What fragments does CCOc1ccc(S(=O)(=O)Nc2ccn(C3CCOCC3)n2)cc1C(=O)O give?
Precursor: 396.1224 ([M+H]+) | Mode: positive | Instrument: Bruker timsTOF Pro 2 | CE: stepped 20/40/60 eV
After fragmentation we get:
83.049   13
120.021   3
121.029   2
137.024   3
146.002   2
200.083   3
228.078   3
266.023   5
276.044   3
294.055   29
296.070   10
312.065   8
324.066   22
378.112   13
396.122   100
